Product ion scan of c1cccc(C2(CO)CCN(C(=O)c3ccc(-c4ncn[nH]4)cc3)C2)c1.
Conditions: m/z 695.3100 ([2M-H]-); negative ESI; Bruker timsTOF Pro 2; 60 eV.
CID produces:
mass/charge | Intensity
---: | ---:
144.056 | 17.2
187.062 | 19.8
199.063 | 8.0
317.142 | 100.0
347.153 | 53.7
Ion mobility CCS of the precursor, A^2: 249.1
